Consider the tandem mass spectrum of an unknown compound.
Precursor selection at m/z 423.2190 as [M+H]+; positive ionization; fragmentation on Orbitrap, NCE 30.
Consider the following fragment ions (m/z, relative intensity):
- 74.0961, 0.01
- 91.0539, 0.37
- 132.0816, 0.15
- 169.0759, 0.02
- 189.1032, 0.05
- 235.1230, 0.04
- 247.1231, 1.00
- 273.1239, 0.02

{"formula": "C24H27FN4O2", "smiles": "n1c(-c2ccccc2)c(CNC(=O)CN2CCC(F)(CO)C2)cn1Cc1ccccc1"}
